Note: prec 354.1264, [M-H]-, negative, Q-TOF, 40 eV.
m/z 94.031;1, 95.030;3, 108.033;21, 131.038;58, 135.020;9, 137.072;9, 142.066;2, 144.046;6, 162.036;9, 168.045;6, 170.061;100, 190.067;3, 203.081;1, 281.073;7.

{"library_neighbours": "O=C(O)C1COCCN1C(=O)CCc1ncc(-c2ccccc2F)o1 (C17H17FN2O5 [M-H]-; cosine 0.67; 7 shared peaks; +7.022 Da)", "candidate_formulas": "C19H18FN3O3 (+1.3 ppm), C8H21ClF3N7O3 (-2.7 ppm), C11H17N9O5 (-4.5 ppm), C14H24F3N3S2 (-7.6 ppm); 71 CHNOPSFCl formulas within 10 ppm", "formula": "C19H18FN3O3", "smiles": "CCn1cc(NC(=O)CCc2ncc(-c3ccccc3F)o2)ccc1=O", "name": "N-(1-ethyl-6-oxo-1,6-dihydropyridin-3-yl)-3-[5-(2-fluorophenyl)-1,3-oxazol-2-yl]propanamide"}
